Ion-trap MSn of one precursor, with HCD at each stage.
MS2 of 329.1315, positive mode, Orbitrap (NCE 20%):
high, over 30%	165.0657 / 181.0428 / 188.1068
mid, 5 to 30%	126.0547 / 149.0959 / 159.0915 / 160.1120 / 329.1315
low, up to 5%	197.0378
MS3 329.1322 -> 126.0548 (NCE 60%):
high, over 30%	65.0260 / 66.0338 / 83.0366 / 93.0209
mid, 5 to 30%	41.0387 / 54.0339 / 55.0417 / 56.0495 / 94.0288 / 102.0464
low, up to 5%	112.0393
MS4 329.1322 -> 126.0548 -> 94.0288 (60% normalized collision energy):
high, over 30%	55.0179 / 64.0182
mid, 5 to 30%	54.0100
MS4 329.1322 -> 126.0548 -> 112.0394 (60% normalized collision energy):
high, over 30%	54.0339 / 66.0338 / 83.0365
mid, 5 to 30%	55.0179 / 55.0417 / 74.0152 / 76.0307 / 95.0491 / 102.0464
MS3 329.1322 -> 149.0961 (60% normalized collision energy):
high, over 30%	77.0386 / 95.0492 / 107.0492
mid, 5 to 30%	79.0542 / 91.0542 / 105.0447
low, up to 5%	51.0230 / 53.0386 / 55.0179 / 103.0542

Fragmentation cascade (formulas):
C18H21N2O2S+ -(C8H8N2OS)-> C10H13O+
{"adduct": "[M+H]+", "formula": "C18H20N2O2S", "class": "Benzenoids / Tetralins", "smiles": "COc1cccc(N(C)C(=S)Oc2ccc3c(c2)CCCC3)n1", "name": "Liranaftate"}
